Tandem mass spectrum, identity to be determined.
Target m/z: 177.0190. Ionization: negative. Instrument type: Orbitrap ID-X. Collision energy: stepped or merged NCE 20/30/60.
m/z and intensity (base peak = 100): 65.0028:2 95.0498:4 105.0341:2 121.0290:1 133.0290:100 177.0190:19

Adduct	[M-H]-
Formula	C9H6O4
Smiles	O=C(O)c1coc2cccc(O)c12
Name	4-hydroxybenzofuran-3-carboxylic Acid
